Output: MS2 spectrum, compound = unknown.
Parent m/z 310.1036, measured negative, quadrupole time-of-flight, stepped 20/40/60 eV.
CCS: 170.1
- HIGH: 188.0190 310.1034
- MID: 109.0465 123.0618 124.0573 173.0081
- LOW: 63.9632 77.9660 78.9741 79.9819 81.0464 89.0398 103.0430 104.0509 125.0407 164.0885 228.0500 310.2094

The [M-H]- assignment implies a neutral mass of 310.1036 + 1.0073 = 311.1109 Da.
Within 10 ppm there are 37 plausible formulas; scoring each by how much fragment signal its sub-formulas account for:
C14H18FN3O2S +1.6 ppm, 100%
C11H19F2N3O3S -2.1 ppm, 100%
C12H23FNO3PS -3.7 ppm, 100%
C9H19ClFN7S +4.4 ppm, 98%
Coverage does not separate C14H18FN3O2S from C11H19F2N3O3S; the formula is C14H18FN3O2S (+1.6 ppm, RDBE 7).
Fragments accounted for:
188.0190 C7H7FNO2S-, loss of C7H10N2
173.0081 C7H6FO2S-, loss of C7H11N3
109.0465 C7H6F-, loss of C7H11N3O2S
The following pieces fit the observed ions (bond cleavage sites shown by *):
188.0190 *NS(=O)(=O)c1cc(C)cc(F)c1
173.0081 *S(=O)(=O)c1cc(C)cc(F)c1
109.0465 *c1cc(C)cc(F)c1
Everything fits Cc1cc(F)cc(S(=O)(=O)NC(C)(C)c2cnn(C)c2)c1, a C14H18FN3O2S molecule.
